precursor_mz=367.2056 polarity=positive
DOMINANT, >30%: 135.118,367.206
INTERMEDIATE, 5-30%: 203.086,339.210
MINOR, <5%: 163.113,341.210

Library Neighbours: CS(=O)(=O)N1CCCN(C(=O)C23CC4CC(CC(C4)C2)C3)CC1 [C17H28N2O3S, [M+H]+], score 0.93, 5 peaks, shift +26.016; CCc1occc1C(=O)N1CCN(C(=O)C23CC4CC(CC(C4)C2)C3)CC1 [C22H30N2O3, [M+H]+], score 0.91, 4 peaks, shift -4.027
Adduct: [M+H]+
Neutral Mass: 366.1977
Formula: C19H30N2O3S
Precursor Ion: C19H31N2O3S+
Smiles: C12CC3CC(C1)CC(C(=O)N1CCN(S(=O)(=O)C4(C)CC4)CC1)(C3)C2
Name: 1-(adamantane-1-carbonyl)-4-[(1-methylcyclopropyl)sulfonyl]piperazine
Instrument: Bruker timsTOF Pro 2
Collision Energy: 20 eV
Ccs: 186.6
